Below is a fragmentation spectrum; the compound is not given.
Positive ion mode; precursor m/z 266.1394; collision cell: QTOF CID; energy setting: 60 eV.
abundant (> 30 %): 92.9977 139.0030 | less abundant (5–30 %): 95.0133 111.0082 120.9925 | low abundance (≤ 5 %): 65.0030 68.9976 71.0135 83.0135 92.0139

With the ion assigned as [M+H]+, the free molecule has mass 266.1394 - 1.0073 = 265.1321.
A 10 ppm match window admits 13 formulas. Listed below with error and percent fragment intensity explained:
C11H20FNO5 -1.6 ppm, 56%
C14H19NO4 +2.7 ppm, 100%
C9H20ClN5O2 +5.9 ppm, 39%
C7H16FN7O3 +8.5 ppm, 57%
Consensus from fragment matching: C14H19NO4 (+2.7 ppm error, RDBE 6).
Explained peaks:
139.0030 C6H3O4+, loss of C8H17N
120.9925 C6HO3+, loss of C8H19NO
111.0082 C5H3O3+, loss of C9H17NO
95.0133 C5H3O2+, loss of C9H17NO2
92.9977 C5HO2+, loss of C9H19NO2
83.0135 C4H3O2+, loss of C10H17NO2
65.0030 C4HO+, loss of C10H19NO3
Explained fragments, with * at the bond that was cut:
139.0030 *C(=O)c1cc(C(=O)O)co1
120.9925 *C(=O)c1coc(C(*)=O)c1
111.0082 *c1cc(C(=O)O)co1
65.0030 *c1coc(*)c1
This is 5-{[(2-methylcyclopropyl)methyl](propan-2-yl)carbamoyl}furan-3-carboxylic acid (C14H19NO4): CC1CC1CN(C(=O)c1cc(C(=O)O)co1)C(C)C
